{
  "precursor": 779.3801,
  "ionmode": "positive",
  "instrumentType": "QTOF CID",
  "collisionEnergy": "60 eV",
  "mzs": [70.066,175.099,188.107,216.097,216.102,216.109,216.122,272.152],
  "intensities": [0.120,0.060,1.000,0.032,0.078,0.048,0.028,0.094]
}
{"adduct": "[2M+H]+", "formula": "C22H23N5O2", "smiles": "C1CCN(C(=O)Cc2ccccc2)C1C(=O)Nc1cnn(Cc2ccncc2)c1"}
